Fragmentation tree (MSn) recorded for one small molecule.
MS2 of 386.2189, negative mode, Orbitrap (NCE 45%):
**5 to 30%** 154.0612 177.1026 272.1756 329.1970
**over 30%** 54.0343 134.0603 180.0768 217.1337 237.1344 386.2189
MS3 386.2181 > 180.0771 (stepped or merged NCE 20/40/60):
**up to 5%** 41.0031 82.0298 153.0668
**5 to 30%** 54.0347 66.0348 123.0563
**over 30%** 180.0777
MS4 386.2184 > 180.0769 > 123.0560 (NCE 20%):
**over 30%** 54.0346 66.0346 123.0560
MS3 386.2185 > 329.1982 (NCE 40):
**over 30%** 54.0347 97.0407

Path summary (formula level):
C20H28N5O3- -(C12H18N2O)-> C8H10N3O2- -(C2H3NO)-> C6H7N2O-
Which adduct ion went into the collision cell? [M-H]-. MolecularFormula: C20H29N5O3. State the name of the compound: urapidil. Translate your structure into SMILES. COc1ccccc1N1CCN(CCCNc2cc(=O)n(C)c(=O)n2C)CC1.
